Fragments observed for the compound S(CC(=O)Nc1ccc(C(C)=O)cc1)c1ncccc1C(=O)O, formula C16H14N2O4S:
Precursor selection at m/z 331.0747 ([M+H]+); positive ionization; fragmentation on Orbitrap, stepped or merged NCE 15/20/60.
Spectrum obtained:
128.0162 28 C5H6NOS+
138.0005 812 C6H4NOS+
168.0112 264 C7H6NO2S+
196.0061 999 C8H6NO3S+
